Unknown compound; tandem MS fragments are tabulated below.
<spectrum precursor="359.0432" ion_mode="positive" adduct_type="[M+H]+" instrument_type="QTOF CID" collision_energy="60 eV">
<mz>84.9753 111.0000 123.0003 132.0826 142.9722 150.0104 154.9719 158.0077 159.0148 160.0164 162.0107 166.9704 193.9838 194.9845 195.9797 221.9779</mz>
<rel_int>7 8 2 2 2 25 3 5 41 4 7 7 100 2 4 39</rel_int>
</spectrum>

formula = C15H13ClF2N2O2S
smiles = O=C(c1csc(-c2cccc(Cl)c2)n1)N1CCOC(C(F)F)C1
